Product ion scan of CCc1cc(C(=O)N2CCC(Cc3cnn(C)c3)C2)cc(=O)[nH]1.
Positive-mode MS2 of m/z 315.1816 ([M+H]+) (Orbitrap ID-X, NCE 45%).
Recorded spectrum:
large (over 30%): 150.0551 [C8H8NO2+],122.0602 [C7H8NO+],79.0543 | medium (5 to 30%): 95.0604 [C5H7N2+],94.0652 [C6H8N+] | small (up to 5%): 315.1822 [C17H23N4O2+],149.1076 [C9H13N2+],166.1342 [C9H16N3+],95.0493 [C6H7O+],164.1186 [C9H14N3+],140.0708,67.0543 [C5H7+]
